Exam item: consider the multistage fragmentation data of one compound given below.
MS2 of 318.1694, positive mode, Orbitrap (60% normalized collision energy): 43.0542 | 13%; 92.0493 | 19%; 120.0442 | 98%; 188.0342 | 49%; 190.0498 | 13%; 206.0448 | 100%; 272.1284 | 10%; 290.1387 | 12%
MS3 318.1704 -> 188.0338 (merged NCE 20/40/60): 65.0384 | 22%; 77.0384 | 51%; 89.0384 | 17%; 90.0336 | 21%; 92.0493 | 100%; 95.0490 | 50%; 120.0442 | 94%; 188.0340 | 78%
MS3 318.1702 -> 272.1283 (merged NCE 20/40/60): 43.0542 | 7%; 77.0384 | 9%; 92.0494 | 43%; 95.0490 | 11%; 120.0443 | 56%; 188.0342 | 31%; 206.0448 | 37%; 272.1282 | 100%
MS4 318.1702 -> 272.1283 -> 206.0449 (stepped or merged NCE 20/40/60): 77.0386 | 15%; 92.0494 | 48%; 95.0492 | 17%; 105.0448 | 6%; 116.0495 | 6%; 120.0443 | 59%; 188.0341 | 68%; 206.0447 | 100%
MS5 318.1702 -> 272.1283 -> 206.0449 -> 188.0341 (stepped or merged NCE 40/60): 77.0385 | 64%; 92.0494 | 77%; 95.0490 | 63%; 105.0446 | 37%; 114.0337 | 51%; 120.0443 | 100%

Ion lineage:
C18H24NO4+ -(C8H18O)-> C10H6NO3+
C18H24NO4+ -(C2H6O)-> C16H18NO3+
adduct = [M+H]+
formula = C18H23NO4
smiles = CCCCCCn1c(=O)c(C(=O)OCC)c(O)c2ccccc21
